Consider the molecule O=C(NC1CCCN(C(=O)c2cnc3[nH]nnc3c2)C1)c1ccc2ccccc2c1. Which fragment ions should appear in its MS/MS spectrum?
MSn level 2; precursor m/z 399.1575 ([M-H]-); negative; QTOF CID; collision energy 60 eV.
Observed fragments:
64.0200 0.12 C4H2N-
90.0211 0.44
91.0305 0.81
116.0256 0.26
117.0455 0.12
118.0171 0.31
119.0253 0.06
127.0555 1.00 C10H7-
134.0367 0.08
146.0344 0.15
146.0391 0.06
160.0500 0.12
170.0613 0.11 C11H8NO-
171.0457 0.05
172.0515 0.20
173.0508 0.04
174.0418 0.07
200.0810 0.19
228.0918 0.08 C11H10N5O-
